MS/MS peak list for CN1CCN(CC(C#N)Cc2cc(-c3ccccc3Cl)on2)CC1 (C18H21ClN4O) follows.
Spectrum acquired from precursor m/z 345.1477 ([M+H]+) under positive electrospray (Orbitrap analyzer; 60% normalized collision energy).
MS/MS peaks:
strong (>30%): 70.0647 113.1070
medium (5-30%): 98.0835 182.0838
weak (<5%): 42.0336 58.0648 138.9942 164.0260
